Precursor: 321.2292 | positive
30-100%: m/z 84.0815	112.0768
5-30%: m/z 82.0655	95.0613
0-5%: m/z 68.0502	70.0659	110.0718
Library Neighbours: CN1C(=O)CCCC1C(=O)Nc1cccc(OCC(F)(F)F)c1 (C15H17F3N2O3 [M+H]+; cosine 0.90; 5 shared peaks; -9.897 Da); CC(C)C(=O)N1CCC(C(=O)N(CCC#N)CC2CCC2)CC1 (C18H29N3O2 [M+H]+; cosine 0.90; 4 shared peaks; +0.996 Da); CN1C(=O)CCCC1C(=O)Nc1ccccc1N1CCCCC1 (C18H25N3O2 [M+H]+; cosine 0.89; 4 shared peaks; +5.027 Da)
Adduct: [M+H]+
Formula: C17H28N4O2
Fragments: 112.0768 C6H10NO+; 95.0613 C5H7N2+; 84.0815 C5H10N+
Diagnostic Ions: 84.0815 = tetrahydropyridinium (piperidine type)
Name: N-[5-ethyl-1-(pentan-3-yl)-1H-pyrazol-4-yl]-1-methyl-6-oxopiperidine-2-carboxamide
Smiles: CCc1c(NC(=O)C2CCCC(=O)N2C)cnn1C(CC)CC
Instrument: Bruker timsTOF Pro 2
Collision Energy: 60 eV
Ccs: 180.5
